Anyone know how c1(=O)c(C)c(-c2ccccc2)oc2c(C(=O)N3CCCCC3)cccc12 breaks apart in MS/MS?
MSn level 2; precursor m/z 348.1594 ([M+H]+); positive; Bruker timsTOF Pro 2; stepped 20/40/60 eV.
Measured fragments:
#m/z Intensity label
91.018 5
119.013 8
147.008 72
232.098 11
263.071 10 C17H11O3+
265.087 8 C17H13O3+
348.161 100 C22H22NO3+
Collision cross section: 181.7
